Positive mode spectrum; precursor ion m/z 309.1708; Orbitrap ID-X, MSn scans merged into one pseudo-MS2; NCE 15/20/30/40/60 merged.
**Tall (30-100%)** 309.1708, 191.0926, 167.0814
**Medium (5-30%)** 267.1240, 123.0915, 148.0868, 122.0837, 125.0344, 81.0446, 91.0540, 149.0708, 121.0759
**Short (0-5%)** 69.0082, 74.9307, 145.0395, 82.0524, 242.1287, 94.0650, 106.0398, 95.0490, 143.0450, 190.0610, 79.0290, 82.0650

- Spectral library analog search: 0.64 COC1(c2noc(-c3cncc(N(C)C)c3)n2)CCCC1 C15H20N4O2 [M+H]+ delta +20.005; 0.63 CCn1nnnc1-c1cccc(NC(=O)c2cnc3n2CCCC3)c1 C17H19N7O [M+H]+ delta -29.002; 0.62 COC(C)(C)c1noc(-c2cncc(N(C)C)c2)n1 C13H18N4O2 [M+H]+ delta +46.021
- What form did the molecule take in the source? [M+H]+
- Formulas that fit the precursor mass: C10H21F5N4O (-0.1 ppm), C18H20N4O (-0.6 ppm), C13H20F4N4 (+3.6 ppm), C17H24O5 (+3.7 ppm); 13 CHNOPSFCl formulas within 5 ppm
- Write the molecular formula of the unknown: C18H20N4O
- Fragment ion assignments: 267.1240 C15H15N4O+, 191.0926 C9H11N4O+, 123.0915 C7H11N2+, 122.0837 C7H10N2+, 81.0446 C4H5N2+
- Structural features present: benzene ring; imidazole
- Which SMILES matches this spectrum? CC(Cc1noc(-c2cnc3n2CCCC3)n1)c1ccccc1
